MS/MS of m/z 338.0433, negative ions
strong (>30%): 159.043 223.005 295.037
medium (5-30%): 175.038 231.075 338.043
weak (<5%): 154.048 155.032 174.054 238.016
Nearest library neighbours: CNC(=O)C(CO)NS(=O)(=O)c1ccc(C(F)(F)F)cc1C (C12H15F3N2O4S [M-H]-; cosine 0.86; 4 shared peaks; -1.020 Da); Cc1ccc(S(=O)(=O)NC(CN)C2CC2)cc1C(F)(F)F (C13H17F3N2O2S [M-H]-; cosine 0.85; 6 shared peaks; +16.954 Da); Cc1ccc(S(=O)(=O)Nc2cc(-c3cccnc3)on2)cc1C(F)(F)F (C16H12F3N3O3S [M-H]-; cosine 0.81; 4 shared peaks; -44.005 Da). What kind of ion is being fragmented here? [M-H]-. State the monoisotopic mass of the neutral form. 339.0501. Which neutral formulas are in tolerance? C11H12F3N3O4S (+1.5 ppm), C15H18NO2PS2 (-3.2 ppm), C14H9N7O2S (-9.6 ppm); 103 CHNOPSFCl formulas within 10 ppm. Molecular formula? C11H12F3N3O4S. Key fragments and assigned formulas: 295.037 C10H10F3N2O3S-, 223.005 C8H6F3O2S-, 159.043 C8H6F3-. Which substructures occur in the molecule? amide; sulfonamide; benzene ring; trifluoromethyl. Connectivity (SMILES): Cc1cc(C(F)(F)F)ccc1S(=O)(=O)NC(C(N)=O)C(N)=O. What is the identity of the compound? 2-[2-methyl-4-(trifluoromethyl)benzenesulfonamido]propanediamide. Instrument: Bruker timsTOF Pro 2. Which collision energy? 20/40/60 eV combined. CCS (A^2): 165.9.
